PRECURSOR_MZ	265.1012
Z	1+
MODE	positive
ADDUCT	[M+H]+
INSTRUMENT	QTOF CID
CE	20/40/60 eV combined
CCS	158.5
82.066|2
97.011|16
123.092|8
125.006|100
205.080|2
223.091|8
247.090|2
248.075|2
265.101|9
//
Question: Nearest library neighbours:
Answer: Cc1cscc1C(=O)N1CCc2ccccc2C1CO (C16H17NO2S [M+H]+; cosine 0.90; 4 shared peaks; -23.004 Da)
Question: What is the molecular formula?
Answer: C13H16N2O2S
Question: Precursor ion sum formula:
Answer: C13H17N2O2S+
Question: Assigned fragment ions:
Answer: 223.091 C11H15N2OS+, 125.006 C6H5OS+, 123.092 C7H11N2+, 97.011 C5H5S+
Question: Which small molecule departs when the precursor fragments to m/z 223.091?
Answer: C2H2O
Question: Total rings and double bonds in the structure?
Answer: 7
Question: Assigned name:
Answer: 9-(4-methylthiophene-3-carbonyl)-3,9-diazabicyclo[4.2.1]nonan-4-one
Question: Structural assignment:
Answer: Cc1cscc1C(=O)N1C2CCC1CC(=O)NC2
